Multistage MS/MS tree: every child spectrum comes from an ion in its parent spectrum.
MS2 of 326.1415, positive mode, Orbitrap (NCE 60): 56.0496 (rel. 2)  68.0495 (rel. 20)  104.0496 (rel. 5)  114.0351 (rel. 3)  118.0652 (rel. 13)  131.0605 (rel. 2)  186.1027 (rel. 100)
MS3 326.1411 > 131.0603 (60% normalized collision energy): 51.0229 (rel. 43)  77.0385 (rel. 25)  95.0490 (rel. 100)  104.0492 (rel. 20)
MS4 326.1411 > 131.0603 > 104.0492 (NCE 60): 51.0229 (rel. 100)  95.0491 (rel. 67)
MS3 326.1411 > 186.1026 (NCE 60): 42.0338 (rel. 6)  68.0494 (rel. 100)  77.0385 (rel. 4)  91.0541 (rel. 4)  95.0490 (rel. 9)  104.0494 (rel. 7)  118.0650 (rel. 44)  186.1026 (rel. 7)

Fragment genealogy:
C17H17FN5O+ -(C9H10FN3O)-> C8H7N2+ -(CHN)-> C7H6N+
C17H17FN5O+ -(C6H5FN2O)-> C11H12N3+
- What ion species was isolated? [M+H]+
- Identify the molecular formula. C17H16FN5O
- Canonical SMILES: C(CNC(=O)c1ccc(F)cn1)c1nnc(-c2ccccc2)n1C
